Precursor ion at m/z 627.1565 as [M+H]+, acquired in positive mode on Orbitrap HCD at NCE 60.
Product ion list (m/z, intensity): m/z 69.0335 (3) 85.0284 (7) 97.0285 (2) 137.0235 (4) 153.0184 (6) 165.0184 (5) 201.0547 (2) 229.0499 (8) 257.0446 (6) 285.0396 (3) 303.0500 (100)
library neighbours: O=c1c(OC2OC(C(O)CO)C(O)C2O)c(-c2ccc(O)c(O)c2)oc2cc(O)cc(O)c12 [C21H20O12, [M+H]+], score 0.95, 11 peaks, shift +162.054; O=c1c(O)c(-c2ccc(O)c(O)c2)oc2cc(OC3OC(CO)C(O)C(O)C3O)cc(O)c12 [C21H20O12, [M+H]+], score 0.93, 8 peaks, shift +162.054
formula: C27H30O17
precursor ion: C27H31O17+
class: Phenylpropanoids and polyketides > Flavonoids > Flavonoid glycosides
np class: Shikimates and Phenylpropanoids; Flavonoids; Flavonols
smiles: C1(CO)OC(Oc2ccc(-c3oc4cc(O)cc(O)c4c(=O)c3OC3OC(CO)C(O)C(O)C3O)cc2O)C(O)C(O)C1O
name: Quercetin 3,4'-diglucoside
main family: Amaryllidaceae
